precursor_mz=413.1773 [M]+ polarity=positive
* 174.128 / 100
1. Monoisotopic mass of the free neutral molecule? 413.1773
2. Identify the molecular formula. C22H27N3O3S
3. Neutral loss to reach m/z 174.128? C10H11N2O3S
4. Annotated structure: Cc1cc(C)c2c(c1)N(CC(=O)N1c3ccc(S(N)(=O)=O)cc3CC1C)CCC2
5. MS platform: Orbitrap ID-X
6. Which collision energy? NCE 15
